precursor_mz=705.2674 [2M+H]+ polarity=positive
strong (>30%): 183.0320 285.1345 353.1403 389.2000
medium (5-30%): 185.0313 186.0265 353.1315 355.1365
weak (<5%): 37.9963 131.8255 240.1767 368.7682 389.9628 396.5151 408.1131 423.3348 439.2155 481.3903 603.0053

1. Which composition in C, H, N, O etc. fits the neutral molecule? C16H21ClN4O3
2. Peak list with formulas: 285.1345 C15H17N4O2+, 183.0320 C8H8ClN2O+
3. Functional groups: amide; pyridine; pyrrolidine; aryl chloride
4. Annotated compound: (3aR,7aR)-2-[5-chloro-6-(dimethylamino)pyridine-3-carbonyl]-octahydropyrano[3,4-c]pyrrole-7a-carboxamide
5. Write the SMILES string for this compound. CN(C)c1ncc(C(=O)N2CC3COCCC3(C(N)=O)C2)cc1Cl
6. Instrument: Bruker timsTOF Pro 2
7. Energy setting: 60 eV
8. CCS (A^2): 251.6
